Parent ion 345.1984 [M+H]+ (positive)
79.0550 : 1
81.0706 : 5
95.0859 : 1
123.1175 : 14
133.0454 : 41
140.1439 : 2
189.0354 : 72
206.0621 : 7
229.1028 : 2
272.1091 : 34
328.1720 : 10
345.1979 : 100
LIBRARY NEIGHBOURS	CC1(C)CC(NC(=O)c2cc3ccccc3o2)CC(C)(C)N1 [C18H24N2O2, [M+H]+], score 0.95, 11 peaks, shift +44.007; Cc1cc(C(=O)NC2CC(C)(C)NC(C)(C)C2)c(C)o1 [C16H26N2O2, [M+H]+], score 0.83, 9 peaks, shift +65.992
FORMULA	C20H25FN2O2
PRECURSOR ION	C20H26FN2O2+
NEUTRAL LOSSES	H3N (ammonia) to 328.1720
GROUPS	amide, secondary amine, benzene ring, piperidine, furan, aryl fluoride
SMILES	CC1(C)CC(NC(=O)c2ccc(-c3ccc(F)cc3)o2)CC(C)(C)N1
INSTRUMENT	Bruker timsTOF Pro 2
COLLISION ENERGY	stepped 20/40/60 eV
CCS	188.3
